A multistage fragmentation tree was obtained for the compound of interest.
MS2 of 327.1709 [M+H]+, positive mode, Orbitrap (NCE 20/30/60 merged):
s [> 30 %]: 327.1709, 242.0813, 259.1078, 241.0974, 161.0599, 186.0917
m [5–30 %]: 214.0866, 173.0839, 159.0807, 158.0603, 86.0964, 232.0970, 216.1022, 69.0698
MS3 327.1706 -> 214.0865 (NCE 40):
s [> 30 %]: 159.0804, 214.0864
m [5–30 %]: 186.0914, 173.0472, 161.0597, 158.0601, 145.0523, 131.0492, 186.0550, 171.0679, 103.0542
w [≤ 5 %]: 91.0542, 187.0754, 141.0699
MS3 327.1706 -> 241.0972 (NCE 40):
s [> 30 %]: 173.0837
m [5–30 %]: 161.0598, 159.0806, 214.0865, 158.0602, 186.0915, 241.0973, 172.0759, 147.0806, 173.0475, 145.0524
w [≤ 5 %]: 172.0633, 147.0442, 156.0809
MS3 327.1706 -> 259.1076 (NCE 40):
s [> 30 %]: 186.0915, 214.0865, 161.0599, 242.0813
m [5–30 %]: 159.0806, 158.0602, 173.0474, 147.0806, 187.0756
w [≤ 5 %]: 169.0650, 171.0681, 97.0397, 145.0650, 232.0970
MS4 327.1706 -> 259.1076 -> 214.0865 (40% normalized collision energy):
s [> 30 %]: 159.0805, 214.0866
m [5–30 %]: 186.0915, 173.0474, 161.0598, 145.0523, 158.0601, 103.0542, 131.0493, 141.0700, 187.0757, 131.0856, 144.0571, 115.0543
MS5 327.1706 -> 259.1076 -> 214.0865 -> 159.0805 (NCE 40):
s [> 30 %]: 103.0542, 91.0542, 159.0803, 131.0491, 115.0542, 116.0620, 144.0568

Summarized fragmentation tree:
C19H23N2O3+ -(C6H11NO)-> C13H12NO2+
C19H23N2O3+ -(C5H10O)-> C14H13N2O2+
C19H23N2O3+ -(C5H8)-> C14H15N2O3+ -(CH3NO)-> C13H12NO2+ -(C2HNO)-> C11H11O+
{"formula": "C19H22N2O3", "smiles": "CC1Cc2cc(-c3cc(CC(=O)NC4CCCC4)no3)ccc2O1", "name": "N-cyclopentyl-2-(5-(2-methyl-2,3-dihydrobenzofuran-5-yl)isoxazol-3-yl)acetamide"}
